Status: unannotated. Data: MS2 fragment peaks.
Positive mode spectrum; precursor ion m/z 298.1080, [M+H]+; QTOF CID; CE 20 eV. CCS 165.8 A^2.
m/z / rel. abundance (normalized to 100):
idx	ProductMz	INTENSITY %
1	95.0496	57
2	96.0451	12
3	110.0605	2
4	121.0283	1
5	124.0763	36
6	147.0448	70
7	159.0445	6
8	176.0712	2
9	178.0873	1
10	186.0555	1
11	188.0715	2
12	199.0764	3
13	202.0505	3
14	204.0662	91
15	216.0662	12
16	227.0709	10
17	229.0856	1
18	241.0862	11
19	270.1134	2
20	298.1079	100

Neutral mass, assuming [M+H]+: 298.1080 - 1.0073 = 297.1007 Da.
Got 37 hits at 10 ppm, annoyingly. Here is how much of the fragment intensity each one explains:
C10H15N7O2S -0.2 ppm, 100%
C17H15NO4 +2.1 ppm, 100%
C12H16ClN5O2 +5.0 ppm, 100%
C11H16N5O3P +5.5 ppm, 100%
Coverage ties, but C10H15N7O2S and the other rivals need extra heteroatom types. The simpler C17H15NO4 is right (+2.1 ppm; RDBE 11).
Fragments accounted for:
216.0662 C12H10NO3+, loss of C5H6O
204.0662 C11H10NO3+, loss of C6H6O
202.0505 C11H8NO3+, loss of C6H8O
147.0448 C9H7O2+, loss of C8H9NO2
124.0763 C7H10NO+, loss of C10H6O3
95.0496 C6H7O+, loss of C11H9NO3
Product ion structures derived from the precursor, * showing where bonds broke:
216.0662 *CN(C)C(=O)c1cc(=O)c2ccccc2o1
204.0662 *N(C)C(=O)c1cc(=O)c2ccccc2o1
202.0505 *N(C)C(=O)c1cc(=O)c2ccccc2o1
147.0448 *c1cc(=O)c2ccccc2o1
Best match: Cc1ccc(CN(C)C(=O)c2cc(=O)c3ccccc3o2)o1 [C17H15NO4]
